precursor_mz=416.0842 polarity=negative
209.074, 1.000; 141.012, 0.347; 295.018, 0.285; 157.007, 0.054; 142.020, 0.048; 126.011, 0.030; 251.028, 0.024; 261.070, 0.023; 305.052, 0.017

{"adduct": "[M-H]-", "neutral_mass": "417.0914", "formula": "C20H20ClN3O3S", "smiles": "CNC(=S)N(Cc1ccc(OC)cc1)C1CC(=O)N(c2ccc(Cl)cc2)C1=O", "name": "N-[1-(4-chlorophenyl)-2,5-dioxo-3-pyrrolidinyl]-N-(4-methoxybenzyl)-N'-methylthiourea", "instrument": "Orbitrap ID-X", "collision_energy": "NCE 30"}
